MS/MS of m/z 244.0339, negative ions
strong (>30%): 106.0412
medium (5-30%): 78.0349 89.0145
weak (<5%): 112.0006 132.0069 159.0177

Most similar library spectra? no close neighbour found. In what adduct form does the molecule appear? [M-H]-. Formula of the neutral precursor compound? C9H6F3N3O2. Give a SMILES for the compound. Cc1cc2nc(C(=O)O)cc(C(F)(F)F)n2n1. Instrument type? Orbitrap ID-X. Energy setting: NCE 60%.
